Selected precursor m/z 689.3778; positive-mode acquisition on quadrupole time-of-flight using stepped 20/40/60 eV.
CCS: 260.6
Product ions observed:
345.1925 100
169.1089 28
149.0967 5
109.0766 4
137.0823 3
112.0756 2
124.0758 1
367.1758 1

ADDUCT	[2M+H]+
NEUTRAL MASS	344.1848
FORMULA	C18H24N4O3
FRAGMENTS	345.1925 C18H25N4O3+, 169.1089 C7H13N4O+, 149.0967 C10H13O+
NAME	1-[(3S,4S)-3-methoxy-4-(1H-1,2,3-triazol-4-yl)pyrrolidin-1-yl]-2-(3-propoxyphenyl)ethan-1-one
SMILES	CCCOc1cccc(CC(=O)N2CC(OC)C(c3c[nH]nn3)C2)c1
